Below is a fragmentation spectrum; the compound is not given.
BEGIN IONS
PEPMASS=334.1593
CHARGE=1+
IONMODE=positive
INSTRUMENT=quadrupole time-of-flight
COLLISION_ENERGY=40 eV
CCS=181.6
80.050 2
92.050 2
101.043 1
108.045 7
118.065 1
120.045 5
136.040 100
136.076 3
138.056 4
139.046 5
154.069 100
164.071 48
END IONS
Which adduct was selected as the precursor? [M+H]+. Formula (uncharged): C17H23N3O2S. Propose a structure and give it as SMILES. CCOc1nc(C)ccc1C(=O)NCCc1nc(CC)c(C)s1. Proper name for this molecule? 2-ethoxy-N-[2-(4-ethyl-5-methyl-1,3-thiazol-2-yl)ethyl]-6-methylpyridine-3-carboxamide.
